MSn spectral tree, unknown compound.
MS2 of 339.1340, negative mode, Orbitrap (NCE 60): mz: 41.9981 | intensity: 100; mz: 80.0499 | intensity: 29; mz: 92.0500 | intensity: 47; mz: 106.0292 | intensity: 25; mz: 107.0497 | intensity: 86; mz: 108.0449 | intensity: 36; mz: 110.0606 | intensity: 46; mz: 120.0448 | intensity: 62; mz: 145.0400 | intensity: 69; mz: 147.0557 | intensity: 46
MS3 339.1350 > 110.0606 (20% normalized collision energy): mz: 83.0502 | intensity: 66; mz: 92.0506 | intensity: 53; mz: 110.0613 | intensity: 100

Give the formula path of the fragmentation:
C19H19N2O4- -(C13H11NO3)-> C6H8NO-
Q: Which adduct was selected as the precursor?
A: [M-H]-
Q: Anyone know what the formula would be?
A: C19H20N2O4
Q: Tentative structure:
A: O=C(O)c1cncc(C(=O)N2CCC(COCc3ccccc3)C2)c1
